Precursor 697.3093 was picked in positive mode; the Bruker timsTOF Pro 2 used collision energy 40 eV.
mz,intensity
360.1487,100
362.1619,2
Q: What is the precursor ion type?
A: [2M+Na]+
Q: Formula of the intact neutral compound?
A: C17H21F2N3O2
Q: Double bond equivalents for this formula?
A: 8
